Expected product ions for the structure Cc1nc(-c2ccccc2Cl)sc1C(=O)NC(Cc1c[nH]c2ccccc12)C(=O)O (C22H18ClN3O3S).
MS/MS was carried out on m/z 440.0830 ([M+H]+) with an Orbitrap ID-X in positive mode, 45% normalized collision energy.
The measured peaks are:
abundant, > 30 %	210.014 [C10H9ClNS+]; 235.993 [C11H7ClNOS+]
less abundant, 5–30 %	143.073 [C10H9N+]; 185.071 [C11H9N2O+]; 207.998 [C10H7ClNS+]; 265.019 [C12H10ClN2OS+]; 394.078 [C21H17ClN3OS+]
low abundance, ≤ 5 %	154.972; 159.092 [C10H11N2+]; 209.006; 253.020 [C11H10ClN2OS+]; 309.010 [C13H10ClN2O3S+]
